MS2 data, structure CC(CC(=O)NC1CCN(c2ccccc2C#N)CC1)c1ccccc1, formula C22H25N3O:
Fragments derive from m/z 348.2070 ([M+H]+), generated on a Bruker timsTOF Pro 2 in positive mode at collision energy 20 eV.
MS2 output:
105.0703 172 C8H9+
147.0814 20 C10H11O+
185.1077 350 C12H13N2+
202.1345 856 C12H16N3+
230.1538 31 C15H20NO+
348.2079 999 C22H26N3O+
